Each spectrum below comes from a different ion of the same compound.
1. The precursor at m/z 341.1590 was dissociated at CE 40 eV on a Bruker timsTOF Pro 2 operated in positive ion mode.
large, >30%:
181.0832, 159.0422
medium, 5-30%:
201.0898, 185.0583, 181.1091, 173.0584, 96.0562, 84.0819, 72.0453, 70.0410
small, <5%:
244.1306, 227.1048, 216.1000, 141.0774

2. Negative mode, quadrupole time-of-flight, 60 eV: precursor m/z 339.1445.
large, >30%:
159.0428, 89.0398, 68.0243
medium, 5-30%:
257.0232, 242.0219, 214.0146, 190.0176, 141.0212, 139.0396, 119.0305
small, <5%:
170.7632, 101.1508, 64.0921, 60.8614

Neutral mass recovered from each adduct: 340.1517 from 341.1590 as [M+H]+, 340.1518 from 339.1445 as [M-H]-.
- Formula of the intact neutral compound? C16H19F3N4O
- Which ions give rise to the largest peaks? from the [M-H]- precursor, 159.0428 C8H6F3-; 119.0305 C8H4F-; 89.0398 C7H5-; 68.0243 C2H2N3-
- Structure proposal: CC(C(=O)NC(C)(C)Cc1ccc(C(F)(F)F)cc1)n1cncn1
